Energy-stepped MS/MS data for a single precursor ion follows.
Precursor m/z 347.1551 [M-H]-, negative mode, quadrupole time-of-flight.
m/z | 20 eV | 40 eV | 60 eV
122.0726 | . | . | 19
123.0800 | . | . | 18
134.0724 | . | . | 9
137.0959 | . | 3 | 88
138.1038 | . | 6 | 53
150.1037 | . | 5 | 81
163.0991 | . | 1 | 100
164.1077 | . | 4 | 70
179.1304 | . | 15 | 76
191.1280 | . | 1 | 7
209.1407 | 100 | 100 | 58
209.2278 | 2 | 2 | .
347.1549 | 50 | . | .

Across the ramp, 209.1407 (C10H17N4O-) is the base peak at the low end and 163.0991 (C8H11N4-) at the high end.
Which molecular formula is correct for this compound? C17H24N4O2S
Structure, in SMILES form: CC(C)(C)c1n[nH]c(C2CN(C(=O)CCc3cccs3)CCO2)n1
